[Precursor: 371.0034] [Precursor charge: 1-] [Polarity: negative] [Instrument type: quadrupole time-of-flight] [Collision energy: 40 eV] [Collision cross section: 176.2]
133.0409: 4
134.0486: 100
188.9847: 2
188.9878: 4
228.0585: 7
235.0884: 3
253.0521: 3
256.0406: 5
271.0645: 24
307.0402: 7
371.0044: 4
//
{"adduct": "[M-H]-", "formula": "C15H14Cl2N2O3S", "smiles": "Cc1cc(Cl)c(C)c(S(=O)(=O)Nc2cccc(C(N)=O)c2)c1Cl"}
